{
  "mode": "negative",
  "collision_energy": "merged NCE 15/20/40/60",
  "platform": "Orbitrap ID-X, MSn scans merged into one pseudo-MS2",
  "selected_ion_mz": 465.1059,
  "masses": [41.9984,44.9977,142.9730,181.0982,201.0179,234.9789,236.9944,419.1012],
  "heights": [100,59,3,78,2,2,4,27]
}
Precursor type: [M+HCOO]-
Report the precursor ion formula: C22H23ClFN2O4S-
Identify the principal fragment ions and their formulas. 419.1012 C21H21ClFN2O2S-; 236.9944 C12H7ClFS-; 181.0982 C9H13N2O2-; 41.9984 CNO-
Characteristic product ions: 41.9984 = cyanate
What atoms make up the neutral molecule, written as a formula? C21H22ClFN2O2S
Equivalents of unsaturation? 11
Functional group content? amide, benzene ring, aryl fluoride, aryl chloride
Assigned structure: CC(=O)NC1CCC(NC(=O)c2c(F)cccc2Sc2ccc(Cl)cc2)CC1
